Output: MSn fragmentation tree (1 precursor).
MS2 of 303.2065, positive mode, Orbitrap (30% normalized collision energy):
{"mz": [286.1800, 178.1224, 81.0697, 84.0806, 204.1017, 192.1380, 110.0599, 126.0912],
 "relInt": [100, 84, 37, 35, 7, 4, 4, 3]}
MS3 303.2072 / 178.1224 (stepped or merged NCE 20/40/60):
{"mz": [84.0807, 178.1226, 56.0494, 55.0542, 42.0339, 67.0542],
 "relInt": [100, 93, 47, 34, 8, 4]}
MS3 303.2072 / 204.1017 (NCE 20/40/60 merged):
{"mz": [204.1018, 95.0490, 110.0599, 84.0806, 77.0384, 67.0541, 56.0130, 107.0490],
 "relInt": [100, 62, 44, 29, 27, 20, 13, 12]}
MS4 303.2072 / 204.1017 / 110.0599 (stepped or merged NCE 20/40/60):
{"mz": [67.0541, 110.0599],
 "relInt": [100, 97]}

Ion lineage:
C18H27N2O2+, minus C7H11NO gives C11H16NO+
C18H27N2O2+, minus C6H13N gives C12H14NO2+, minus C6H6O gives C6H8NO+
{"adduct": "[M+H]+", "formula": "C18H26N2O2", "smiles": "NC1CCC(C(=O)N2CCC(Oc3ccccc3)CC2)CC1"}
